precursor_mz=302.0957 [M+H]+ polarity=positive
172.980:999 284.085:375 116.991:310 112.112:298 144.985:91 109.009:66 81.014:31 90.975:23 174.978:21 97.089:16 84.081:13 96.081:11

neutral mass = 301.0881
formula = C14H17ClFNO3
fragments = 284.085 C14H16ClFNO2+; 172.980 C7H3ClFO2+; 144.985 C6H3ClFO+; 116.991 C5H3ClF+; 112.112 C7H14N+; 109.009 C6H2FO+; 81.014 C5H2F+
rdbe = 6
name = 2-chloro-6-fluoro-4-[2-(2-hydroxypropan-2-yl)pyrrolidine-1-carbonyl]phenol
smiles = CC(C)(O)C1CCCN1C(=O)c1cc(F)c(O)c(Cl)c1
instrument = Bruker timsTOF Pro 2
collision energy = stepped 20/40/60 eV
ccs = 166.6
